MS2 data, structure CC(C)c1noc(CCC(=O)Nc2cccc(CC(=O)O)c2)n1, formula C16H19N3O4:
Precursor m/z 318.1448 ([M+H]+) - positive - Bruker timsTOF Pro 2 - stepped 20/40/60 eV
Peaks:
# mz	I(rel)
97.0407	3
100.0402	3
106.0663	7
115.0551	4
117.0583	3
125.0354	100
132.0818	7
137.0719	4
142.0660	3
146.0609	2
152.0713	6
160.0767	5
165.0664	4
167.0821	48
188.0715	26
190.0868	3
234.0769	5
272.1404	9
300.1349	6
318.1461	15
